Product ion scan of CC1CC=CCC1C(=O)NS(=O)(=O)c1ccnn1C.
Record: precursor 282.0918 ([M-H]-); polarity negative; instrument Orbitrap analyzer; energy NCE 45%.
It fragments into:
41.9981/63
54.0345/9
77.9651/4
81.0453/55
97.0403/38
145.0072/64
160.0181/46
161.0022/7
186.0337/6
214.0287/34
228.0443/100
282.0913/67
